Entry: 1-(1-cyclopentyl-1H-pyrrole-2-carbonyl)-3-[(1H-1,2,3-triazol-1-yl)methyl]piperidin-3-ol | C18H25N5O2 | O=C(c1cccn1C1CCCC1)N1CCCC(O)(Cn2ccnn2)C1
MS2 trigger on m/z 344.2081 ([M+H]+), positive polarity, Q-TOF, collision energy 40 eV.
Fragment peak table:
1) 94.0291:0.72
2) 96.0812:0.02
3) 121.0287:0.04
4) 149.0237:0.27
5) 162.0918:1.00
